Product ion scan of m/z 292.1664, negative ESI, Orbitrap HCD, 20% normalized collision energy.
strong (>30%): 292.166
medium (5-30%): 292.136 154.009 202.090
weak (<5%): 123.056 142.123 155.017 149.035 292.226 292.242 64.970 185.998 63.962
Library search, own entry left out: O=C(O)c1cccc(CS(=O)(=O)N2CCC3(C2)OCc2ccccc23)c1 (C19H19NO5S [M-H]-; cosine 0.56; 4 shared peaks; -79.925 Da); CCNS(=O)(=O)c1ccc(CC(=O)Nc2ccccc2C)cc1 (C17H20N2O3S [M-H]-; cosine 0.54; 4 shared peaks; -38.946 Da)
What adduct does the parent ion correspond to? [M-H]-
Theoretical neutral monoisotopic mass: 293.1739
Possible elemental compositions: C15H23N3O3 (-0.9 ppm), C9H24N7O2P (+2.6 ppm), C8H23N9OS (-3.2 ppm); 7 CHNOPSFCl formulas within 5 ppm
Neutral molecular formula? C15H23N3O3
